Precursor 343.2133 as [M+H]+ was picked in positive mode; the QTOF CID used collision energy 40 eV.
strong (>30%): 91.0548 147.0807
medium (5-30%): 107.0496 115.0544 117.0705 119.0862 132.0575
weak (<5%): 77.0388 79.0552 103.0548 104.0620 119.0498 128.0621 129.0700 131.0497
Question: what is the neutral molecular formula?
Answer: C19H26N4O2
Question: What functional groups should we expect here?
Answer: alcohol; methoxy; tertiary amine; benzene ring; piperidine
Question: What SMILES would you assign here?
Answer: COc1ccccc1C=CCN1CCCC(O)(Cc2nncn2C)C1
Question: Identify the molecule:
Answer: 1-[3-(2-methoxyphenyl)prop-2-en-1-yl]-3-[(4-methyl-4H-1,2,4-triazol-3-yl)methyl]piperidin-3-ol
